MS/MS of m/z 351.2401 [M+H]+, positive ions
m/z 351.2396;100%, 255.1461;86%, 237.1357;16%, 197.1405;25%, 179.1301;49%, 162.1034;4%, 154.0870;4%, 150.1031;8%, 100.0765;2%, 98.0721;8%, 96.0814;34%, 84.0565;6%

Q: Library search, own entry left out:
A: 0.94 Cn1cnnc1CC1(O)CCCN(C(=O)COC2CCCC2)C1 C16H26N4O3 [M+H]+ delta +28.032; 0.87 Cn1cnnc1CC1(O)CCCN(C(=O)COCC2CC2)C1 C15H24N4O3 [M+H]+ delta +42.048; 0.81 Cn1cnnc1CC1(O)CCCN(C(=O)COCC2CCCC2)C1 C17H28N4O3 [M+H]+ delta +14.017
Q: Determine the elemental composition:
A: C18H30N4O3
Q: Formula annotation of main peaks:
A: 255.1461 C11H19N4O3+; 237.1357 C11H17N4O2+; 197.1405 C9H17N4O+; 179.1301 C9H15N4+; 150.1031 C8H12N3+; 98.0721 C4H8N3+; 96.0814 C6H10N+; 84.0565 C3H6N3+
Q: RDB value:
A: 6
Q: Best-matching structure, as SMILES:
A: CC1CCC(OCC(=O)N2CCCC(O)(Cc3nncn3C)C2)CC1
Q: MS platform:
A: Bruker timsTOF Pro 2
Q: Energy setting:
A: stepped 20/40/60 eV
Q: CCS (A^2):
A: 186.6
